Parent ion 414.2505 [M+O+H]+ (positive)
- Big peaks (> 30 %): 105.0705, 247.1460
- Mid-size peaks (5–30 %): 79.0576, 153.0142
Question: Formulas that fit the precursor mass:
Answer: C22H31N5O2 (+1.3 ppm), C14H35N7O4S (+3.0 ppm), C20H41Cl2NO2 (-7.9 ppm); 34 CHNOPSFCl formulas within 10 ppm
Question: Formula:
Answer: C22H31N5O2
Question: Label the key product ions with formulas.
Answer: 105.0705 C8H9+
Question: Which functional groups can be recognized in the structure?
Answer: tertiary amine, urea, benzene ring, piperidine
Question: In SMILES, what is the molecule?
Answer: Cc1noc(C2CCN(C(=O)NC3CCN(Cc4ccccc4C)CC3)CC2)n1
Question: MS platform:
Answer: Bruker timsTOF Pro 2
Question: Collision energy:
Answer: stepped 20/40/60 eV
Question: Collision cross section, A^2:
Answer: 209.0
